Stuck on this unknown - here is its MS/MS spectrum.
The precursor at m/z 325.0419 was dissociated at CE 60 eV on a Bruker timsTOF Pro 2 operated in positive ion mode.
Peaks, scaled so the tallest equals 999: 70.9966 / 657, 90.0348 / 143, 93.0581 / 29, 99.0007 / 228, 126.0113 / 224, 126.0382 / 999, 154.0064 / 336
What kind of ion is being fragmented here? [M+H]+. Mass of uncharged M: 324.0335. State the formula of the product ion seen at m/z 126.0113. C6H5ClN+. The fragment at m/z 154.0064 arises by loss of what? C7H9NO2S. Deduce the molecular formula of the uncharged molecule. C14H13ClN2O3S. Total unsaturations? 9. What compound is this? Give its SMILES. CCc1nc(CC(=O)Nc2ccc(C(=O)O)c(Cl)c2)cs1.
